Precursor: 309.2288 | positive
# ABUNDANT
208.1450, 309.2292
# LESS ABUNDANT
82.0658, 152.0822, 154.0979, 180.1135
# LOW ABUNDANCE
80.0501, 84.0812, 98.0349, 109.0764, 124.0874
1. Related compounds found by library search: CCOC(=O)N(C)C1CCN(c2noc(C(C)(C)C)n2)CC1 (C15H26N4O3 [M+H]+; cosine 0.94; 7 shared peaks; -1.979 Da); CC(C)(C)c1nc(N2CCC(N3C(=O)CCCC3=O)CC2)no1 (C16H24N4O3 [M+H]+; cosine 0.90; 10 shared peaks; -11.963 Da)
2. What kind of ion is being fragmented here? [M+H]+
3. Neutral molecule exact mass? 308.2212
4. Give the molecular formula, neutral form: C16H28N4O2
5. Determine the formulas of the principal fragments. 208.1450 C11H18N3O+, 180.1135 C9H14N3O+, 154.0979 C7H12N3O+
6. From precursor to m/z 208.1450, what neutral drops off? C5H11NO
7. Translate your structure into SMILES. CC1CN(C2CCN(c3noc(C(C)(C)C)n3)CC2)CCO1
8. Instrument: Bruker timsTOF Pro 2
9. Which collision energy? stepped 20/40/60 eV
10. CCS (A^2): 174.4
